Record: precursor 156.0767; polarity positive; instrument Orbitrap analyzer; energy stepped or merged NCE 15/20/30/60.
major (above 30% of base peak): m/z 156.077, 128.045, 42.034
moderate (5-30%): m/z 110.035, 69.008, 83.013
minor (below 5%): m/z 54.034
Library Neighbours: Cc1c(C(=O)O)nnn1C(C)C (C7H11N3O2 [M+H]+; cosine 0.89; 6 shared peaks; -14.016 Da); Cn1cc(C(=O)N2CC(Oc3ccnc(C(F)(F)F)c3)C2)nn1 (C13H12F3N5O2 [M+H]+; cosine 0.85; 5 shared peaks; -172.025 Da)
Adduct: [M+H]+
Candidate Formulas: C6H9N3O2 (-0.3 ppm)
Formula: C6H9N3O2
Smiles: n1(CC)nnc(C)c1C(=O)O
